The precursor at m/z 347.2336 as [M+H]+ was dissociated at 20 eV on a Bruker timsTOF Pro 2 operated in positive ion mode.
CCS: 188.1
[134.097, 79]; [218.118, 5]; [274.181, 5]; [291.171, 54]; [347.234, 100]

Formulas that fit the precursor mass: C20H30N2O3 (+2.0 ppm), C15H30F4N2O2 (+5.7 ppm), C20H30F4 (-5.9 ppm); 20 CHNOPSFCl formulas within 10 ppm. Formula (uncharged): C20H30N2O3. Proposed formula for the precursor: C20H31N2O3+. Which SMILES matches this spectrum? CN(C)C(C(=O)N1CCC(C(=O)OC(C)(C)C)CC1)c1ccccc1.
